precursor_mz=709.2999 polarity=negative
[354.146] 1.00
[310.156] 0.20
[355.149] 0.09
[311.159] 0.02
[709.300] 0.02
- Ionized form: [2M-H]-
- Molecular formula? C19H21N3O4
- Which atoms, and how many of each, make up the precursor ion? C38H41N6O8-
- Label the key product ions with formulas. 354.146 C19H20N3O4-, 310.156 C18H20N3O2-
- Calc. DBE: 11
- Can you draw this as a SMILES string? O=C(c1ccncc1)N(C)c1ccc(CNC(=O)C(C)(C)C(=O)O)cc1
- Name: 2,2-dimethyl-2-({[4-(N-methylpyridine-4-amido)phenyl]methyl}carbamoyl)acetic acid
- MS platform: Bruker timsTOF Pro 2
- Collision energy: 20 eV
- CCS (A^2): 259.8
